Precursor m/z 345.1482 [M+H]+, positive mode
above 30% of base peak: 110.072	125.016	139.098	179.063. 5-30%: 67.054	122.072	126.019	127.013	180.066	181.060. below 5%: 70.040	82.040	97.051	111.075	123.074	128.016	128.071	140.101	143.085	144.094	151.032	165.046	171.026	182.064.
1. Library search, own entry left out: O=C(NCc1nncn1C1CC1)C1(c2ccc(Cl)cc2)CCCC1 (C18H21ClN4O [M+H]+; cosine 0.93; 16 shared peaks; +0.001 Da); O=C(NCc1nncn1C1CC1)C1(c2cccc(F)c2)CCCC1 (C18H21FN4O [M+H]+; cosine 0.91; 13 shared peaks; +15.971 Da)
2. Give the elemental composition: C18H21ClN4O
3. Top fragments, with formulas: 179.063 C11H12Cl+; 139.098 C6H11N4+; 125.016 C7H6Cl+; 122.072 C6H8N3+; 110.072 C5H8N3+; 97.051 C3H5N4+; 70.040 C2H4N3+; 67.054 C5H7+
4. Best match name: 1-(3-chlorophenyl)-N-[(4-cyclopropyl-4H-1,2,4-triazol-3-yl)methyl]cyclopentane-1-carboxamide
5. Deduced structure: O=C(NCc1nncn1C1CC1)C1(c2cccc(Cl)c2)CCCC1
6. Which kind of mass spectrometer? Bruker timsTOF Pro 2
7. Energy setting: 40 eV
8. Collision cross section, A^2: 180.7
